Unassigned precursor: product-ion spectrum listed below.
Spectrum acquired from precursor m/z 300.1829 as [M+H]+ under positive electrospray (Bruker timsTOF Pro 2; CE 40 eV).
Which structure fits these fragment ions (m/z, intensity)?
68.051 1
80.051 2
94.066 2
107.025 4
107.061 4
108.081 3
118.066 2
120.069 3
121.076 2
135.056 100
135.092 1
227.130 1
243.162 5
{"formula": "C16H21N5O", "smiles": "CC(C)c1ncc(CN(C)C(=O)c2cn3c(n2)CCC3)cn1"}
